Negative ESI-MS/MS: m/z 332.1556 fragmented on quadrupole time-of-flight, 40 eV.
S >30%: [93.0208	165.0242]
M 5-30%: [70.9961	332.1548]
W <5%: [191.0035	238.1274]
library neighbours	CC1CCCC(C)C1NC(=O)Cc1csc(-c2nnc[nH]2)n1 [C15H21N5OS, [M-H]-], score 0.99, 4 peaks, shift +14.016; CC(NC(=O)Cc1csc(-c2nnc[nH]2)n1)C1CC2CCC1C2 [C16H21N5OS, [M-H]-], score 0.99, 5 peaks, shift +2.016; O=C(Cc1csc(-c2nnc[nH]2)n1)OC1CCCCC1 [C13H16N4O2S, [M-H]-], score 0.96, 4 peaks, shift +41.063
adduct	[M-H]-
neutral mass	333.1623
formula	C16H23N5OS
precursor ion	C16H22N5OS-
fragments	191.0035 C7H3N4OS-, 165.0242 C6H5N4S-
smiles	CCC1CCC(CNC(=O)Cc2csc(-c3nnc[nH]3)n2)CC1
